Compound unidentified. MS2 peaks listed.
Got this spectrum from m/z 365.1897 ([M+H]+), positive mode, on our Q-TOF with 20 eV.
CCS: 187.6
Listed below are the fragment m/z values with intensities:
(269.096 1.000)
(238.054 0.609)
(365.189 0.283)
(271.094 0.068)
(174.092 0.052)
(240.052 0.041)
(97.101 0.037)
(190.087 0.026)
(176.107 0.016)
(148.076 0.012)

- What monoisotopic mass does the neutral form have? 364.1821
- Elemental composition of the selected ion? C19H29N2O3S+
- Exercise: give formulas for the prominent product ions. 269.096 C12H17N2O3S+; 238.054 C11H12NO3S+; 174.092 C11H12NO+; 97.101 C7H13+
- Peak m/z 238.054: C11H12NO3S+
- Which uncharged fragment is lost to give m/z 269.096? C7H12
- Proposed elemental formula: C19H28N2O3S
- Sum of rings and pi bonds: 7
- Substructure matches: amide; sulfonamide; benzene ring
- Annotated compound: 1-acetyl-N-methyl-N-(4-methylcyclohexyl)-1,2,3,4-tetrahydroquinoline-6-sulfonamide
- Can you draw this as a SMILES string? CC(=O)N1CCCc2cc(S(=O)(=O)N(C)C3CCC(C)CC3)ccc21
